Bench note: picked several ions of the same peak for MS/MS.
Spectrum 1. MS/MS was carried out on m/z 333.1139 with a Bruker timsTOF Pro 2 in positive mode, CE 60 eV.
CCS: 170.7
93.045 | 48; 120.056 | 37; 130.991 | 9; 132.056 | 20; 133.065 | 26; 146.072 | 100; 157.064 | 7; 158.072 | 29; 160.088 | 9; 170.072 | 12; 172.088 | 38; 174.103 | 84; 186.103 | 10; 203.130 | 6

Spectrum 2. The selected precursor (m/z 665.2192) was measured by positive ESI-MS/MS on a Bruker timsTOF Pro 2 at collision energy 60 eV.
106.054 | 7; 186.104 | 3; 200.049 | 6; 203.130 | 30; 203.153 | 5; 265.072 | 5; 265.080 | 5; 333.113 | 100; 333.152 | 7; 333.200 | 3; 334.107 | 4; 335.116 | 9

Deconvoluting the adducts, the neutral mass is 332.1066 from 333.1139 as [M+H]+, 332.1060 from 665.2192 as [2M+H]+.
Formula: C14H16N6O2S
Fragments: from the [2M+H]+ precursor, 333.113 C14H17N6O2S+, 203.130 C11H15N4+, 200.049 C7H10N3O2S+, 186.104 C11H12N3+
Smiles: O=S(=O)(c1c[nH]cn1)N1CCCC(c2nnc3ccccn23)C1
